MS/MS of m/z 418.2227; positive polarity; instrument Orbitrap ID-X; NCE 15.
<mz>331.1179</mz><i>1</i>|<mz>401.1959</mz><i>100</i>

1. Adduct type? [M+NH4]+
2. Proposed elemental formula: C23H28O6
3. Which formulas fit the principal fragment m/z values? 401.1959 C23H29O6+
4. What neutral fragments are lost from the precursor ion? H3N (ammonia from the adduct) to 401.1959
5. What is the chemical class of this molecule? Phenylpropanoids and polyketides > Tannins > Hydrolyzable tannins
6. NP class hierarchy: Shikimates and Phenylpropanoids; Lignans
7. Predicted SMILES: COc1cc2c(c(OC)c1OC)-c1c(cc3c(c1OC)OCO3)CC(C)C(C)C2
8. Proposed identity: Schisandrin B
9. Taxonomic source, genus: Schisandra
